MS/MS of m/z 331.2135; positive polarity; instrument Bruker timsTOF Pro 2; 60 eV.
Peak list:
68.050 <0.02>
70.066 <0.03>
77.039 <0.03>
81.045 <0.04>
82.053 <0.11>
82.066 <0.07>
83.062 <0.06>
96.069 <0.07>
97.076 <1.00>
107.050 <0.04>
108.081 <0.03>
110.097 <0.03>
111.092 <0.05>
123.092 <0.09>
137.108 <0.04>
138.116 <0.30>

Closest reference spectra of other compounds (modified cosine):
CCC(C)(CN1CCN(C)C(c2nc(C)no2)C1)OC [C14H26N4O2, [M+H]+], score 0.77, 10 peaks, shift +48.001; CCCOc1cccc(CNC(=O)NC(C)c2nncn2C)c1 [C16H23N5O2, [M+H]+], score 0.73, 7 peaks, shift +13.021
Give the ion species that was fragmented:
[M+H]+
Elemental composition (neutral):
C18H26N4O2
Any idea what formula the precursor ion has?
C18H27N4O2+
Resolved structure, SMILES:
C(N1CCN(C)C(c2nc(C)no2)C1)C(C)(C)Oc1ccccc1
